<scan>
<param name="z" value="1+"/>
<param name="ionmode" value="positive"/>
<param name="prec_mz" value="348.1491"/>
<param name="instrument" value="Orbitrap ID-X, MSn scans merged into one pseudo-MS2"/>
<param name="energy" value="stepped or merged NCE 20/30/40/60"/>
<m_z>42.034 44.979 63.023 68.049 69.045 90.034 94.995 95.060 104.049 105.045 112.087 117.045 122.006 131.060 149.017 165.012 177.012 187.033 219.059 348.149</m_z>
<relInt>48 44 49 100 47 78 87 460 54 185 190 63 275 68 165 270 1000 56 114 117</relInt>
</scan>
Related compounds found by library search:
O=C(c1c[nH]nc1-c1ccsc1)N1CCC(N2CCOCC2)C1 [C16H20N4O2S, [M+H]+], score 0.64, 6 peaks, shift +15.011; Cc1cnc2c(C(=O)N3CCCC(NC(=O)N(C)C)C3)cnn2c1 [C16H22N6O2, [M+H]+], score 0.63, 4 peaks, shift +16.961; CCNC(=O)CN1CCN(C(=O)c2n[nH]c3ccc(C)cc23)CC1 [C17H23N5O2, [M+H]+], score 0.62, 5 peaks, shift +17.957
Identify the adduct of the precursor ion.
[M+H]+
Neutral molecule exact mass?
347.1416
Possible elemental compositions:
C16H21N5O2S (+0.7 ppm), C11H22ClN9S (+3.1 ppm), C13H19F6N3O (-4.1 ppm); 31 CHNOPSFCl formulas within 5 ppm
Which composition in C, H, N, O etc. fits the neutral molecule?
C16H21N5O2S
What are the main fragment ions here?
177.012 C8H5N2OS+; 165.012 C7H5N2OS+; 122.006 C6H4NS+; 112.087 C5H10N3+; 95.060 C5H7N2+
Structure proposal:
CCCCNc1cc(C#N)ccc1S(=O)(=O)NCCc1cn[nH]c1
